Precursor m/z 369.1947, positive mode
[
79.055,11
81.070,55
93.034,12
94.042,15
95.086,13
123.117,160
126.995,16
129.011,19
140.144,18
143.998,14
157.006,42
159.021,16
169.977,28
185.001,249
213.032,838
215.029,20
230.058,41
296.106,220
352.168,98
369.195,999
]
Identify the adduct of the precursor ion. [M+H]+. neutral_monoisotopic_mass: 368.1867. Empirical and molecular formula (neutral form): C19H29ClN2O3. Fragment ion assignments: 352.168 C19H27ClNO3+; 296.106 C15H19ClNO3+; 213.032 C10H10ClO3+; 185.001 C8H6ClO3+; 123.117 C9H15+. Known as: 3-chloro-4-ethoxy-5-methoxy-N-(2,2,6,6-tetramethylpiperidin-4-yl)benzamide. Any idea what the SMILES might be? CCOc1c(Cl)cc(C(=O)NC2CC(C)(C)NC(C)(C)C2)cc1OC. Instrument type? Bruker timsTOF Pro 2. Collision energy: 20/40/60 eV combined. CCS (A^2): 194.7.
